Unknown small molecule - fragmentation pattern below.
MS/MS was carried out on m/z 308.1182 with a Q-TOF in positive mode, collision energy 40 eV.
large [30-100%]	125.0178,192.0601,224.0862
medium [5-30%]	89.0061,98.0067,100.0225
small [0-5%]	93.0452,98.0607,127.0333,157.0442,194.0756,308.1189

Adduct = [M+H]+
Formula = C13H17N5O2S
Name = 5-[(2R,4R)-1-(3-cyclopropyl-1,2,4-thiadiazol-5-yl)-4-methoxypyrrolidin-2-yl]-3-methyl-1,2,4-oxadiazole
Smiles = COC1CC(c2nc(C)no2)N(c2nc(C3CC3)ns2)C1
